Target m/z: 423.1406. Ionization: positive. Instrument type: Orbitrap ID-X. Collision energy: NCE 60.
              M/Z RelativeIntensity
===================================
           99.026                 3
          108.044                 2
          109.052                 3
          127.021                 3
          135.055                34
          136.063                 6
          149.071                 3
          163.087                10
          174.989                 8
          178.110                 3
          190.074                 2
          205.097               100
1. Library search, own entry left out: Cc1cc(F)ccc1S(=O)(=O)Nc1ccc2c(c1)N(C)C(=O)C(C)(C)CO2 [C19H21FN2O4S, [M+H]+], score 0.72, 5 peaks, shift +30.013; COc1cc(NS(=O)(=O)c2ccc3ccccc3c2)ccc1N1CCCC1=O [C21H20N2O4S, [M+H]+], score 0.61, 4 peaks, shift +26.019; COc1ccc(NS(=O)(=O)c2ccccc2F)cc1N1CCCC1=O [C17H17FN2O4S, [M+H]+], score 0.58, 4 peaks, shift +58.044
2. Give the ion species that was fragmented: [M+H]+
3. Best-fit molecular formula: C20H26N2O4S2
4. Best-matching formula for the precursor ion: C20H27N2O4S2+
5. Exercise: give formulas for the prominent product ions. 205.097 C11H13N2O2+; 174.989 C6H7O2S2+; 163.087 C9H11N2O+
6. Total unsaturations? 9
7. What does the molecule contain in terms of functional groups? lactam, aniline nitrogen, sulfonamide, benzene ring, thiophene
8. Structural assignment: c1(S(=O)(=O)Nc2ccc3c(c2)N(CCC)C(=O)C(C)(C)CO3)ccc(CC)s1
